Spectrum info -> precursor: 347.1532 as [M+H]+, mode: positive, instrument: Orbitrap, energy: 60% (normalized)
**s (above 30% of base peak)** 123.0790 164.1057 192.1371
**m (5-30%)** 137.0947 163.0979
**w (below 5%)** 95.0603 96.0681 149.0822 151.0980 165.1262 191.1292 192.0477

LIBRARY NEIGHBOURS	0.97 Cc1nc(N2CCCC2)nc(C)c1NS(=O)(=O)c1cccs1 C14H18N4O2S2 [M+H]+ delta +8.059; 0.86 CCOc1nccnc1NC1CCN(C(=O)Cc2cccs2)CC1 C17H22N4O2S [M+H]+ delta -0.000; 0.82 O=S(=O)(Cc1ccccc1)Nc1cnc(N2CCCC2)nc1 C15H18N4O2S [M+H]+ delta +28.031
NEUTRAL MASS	346.1463
FORMULA	C17H22N4O2S
GROUPS	sulfonamide, benzene ring, pyrrolidine, pyrimidine
SMILES	Cc1ccc(S(=O)(=O)Nc2c(C)nc(N3CCCC3)nc2C)cc1
